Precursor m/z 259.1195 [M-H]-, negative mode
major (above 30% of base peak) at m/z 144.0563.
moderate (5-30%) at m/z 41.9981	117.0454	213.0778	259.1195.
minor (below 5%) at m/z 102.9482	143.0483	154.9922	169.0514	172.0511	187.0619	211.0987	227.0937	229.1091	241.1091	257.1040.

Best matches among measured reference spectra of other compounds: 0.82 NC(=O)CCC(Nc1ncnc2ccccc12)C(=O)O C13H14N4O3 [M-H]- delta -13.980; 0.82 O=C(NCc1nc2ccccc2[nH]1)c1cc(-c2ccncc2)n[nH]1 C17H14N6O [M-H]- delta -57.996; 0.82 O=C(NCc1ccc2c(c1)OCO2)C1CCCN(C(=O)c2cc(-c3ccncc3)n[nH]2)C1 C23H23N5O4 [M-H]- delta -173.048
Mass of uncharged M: 260.1273
Which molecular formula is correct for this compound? C13H16N4O2
Peak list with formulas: 227.0937 C12H11N4O-; 213.0778 C11H9N4O-; 187.0619 C9H7N4O-; 144.0563 C8H6N3-; 41.9981 CNO-
Inferred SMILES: OCC(CC)NC(=O)c1ccc2c(N)ncnc2c1
MS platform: Orbitrap ID-X
Which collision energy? NCE 45
